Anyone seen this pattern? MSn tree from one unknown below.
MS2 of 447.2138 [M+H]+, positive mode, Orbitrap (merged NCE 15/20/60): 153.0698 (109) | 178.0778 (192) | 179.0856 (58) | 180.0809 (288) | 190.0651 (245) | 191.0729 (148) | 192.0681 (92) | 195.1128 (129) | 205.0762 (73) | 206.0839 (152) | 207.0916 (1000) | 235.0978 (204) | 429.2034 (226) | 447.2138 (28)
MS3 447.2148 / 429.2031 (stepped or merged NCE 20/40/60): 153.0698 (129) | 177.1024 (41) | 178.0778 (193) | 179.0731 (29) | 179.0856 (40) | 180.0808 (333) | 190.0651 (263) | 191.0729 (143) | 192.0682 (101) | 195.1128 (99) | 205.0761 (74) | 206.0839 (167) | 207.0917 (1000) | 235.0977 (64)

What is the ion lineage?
C24H27N6O3+, minus H2O gives C24H25N6O2+
Which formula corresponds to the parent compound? C24H26N6O3. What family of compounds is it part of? Biphenyls and derivatives. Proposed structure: CCCc1nc(C(C)(C)O)c(C(=O)O)n1Cc1ccc(-c2ccccc2-c2nn[nH]n2)cc1. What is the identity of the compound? Olmesartan.
